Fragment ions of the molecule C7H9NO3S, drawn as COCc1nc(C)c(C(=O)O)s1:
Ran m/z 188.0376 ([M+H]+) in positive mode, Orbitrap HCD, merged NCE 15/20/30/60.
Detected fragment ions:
abundant (over 30%): [156.011 [C6H6NO2S+]]
less abundant (5 to 30%): [188.037 [C7H10NO3S+] 174.022 [C6H8NO3S+] 128.016 [C5H6NOS+] 100.021 [C4H6NS+] 87.997 85.010 83.013 72.003 70.995 44.979 42.034]
low abundance (up to 5%): [110.006 [C5H4NS+] 84.044 69.987 68.979 58.995 55.018 43.018 [C2H3O+]]
